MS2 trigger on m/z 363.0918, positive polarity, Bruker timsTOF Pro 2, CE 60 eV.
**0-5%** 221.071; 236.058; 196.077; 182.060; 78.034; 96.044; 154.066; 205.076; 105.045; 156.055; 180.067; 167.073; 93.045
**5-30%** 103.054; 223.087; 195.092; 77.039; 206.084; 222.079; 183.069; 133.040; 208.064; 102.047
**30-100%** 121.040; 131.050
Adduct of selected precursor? [M+H]+. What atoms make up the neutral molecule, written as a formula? C19H14N4O2S. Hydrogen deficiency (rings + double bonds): 15. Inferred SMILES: O=C(Nc1ccncc1)c1oc2ccccc2c1CSc1ncccn1. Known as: N-(pyridin-4-yl)-3-[(pyrimidin-2-ylsulfanyl)methyl]-1-benzofuran-2-carboxamide.
